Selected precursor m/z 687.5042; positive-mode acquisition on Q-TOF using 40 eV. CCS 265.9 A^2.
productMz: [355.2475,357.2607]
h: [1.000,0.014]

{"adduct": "[2M+Na]+", "formula": "C19H32N4O", "fragments": "355.2475 C19H32N4NaO+", "rdbe": "6"}
